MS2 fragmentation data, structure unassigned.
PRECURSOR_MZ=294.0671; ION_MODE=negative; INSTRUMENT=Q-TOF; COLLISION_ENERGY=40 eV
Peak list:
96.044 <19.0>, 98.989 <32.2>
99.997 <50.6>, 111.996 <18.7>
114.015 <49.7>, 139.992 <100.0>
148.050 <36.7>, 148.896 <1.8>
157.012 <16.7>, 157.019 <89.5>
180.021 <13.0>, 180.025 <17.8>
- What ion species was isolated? [M-H]-
- Monoisotopic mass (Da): 295.0739
- Formula, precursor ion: C11H12N5O3S-
- Main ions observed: 157.019 C4H5N4OS-; 148.050 C7H6N3O-; 139.992 C4H2N3OS-; 114.015 C3H4N3S-; 99.997 C2H2N3S-
- Fragment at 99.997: C2H2N3S-
- The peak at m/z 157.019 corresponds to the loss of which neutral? C7H7NO2
- Formula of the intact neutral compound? C11H13N5O3S
- RDBE: 8
- Predicted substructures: amide, urea, thioether, furan
- SMILES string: CNC(=O)NC(=O)CSc1nncn1Cc1ccco1
- Best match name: 1-[2-({4-[(furan-2-yl)methyl]-4H-1,2,4-triazol-3-yl}sulfanyl)acetyl]-3-methylurea
